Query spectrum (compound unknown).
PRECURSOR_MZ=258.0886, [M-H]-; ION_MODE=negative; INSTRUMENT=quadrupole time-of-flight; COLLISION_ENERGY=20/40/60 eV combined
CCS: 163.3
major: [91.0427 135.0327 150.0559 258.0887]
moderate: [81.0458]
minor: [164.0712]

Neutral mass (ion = [M-H]-): 258.0886 + 1.0073 = 259.0959 Da.
Against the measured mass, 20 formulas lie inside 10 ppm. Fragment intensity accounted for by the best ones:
C13H13N3O3 +0.7 ppm, 100%
C10H14FN3O4 -3.7 ppm, 100%
C8H14ClN7O +4.0 ppm, 100%
C7H14N7O2P +4.7 ppm, 100%
Tie-break: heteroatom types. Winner C13H13N3O3 (+0.7 ppm, RDBE 9); runner-up C10H14FN3O4 needs more element kinds.
Product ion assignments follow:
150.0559 C8H8NO2-, loss of C5H4N2O
135.0327 C7H5NO2-, loss of C6H7N2O
91.0427 C6H5N-, loss of C7H7N2O3
81.0458 C4H5N2-, loss of C9H7NO3
This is methyl 4-(1-methyl-1H-pyrazole-4-amido)benzoate (C13H13N3O3): COC(=O)c1ccc(NC(=O)c2cnn(C)c2)cc1
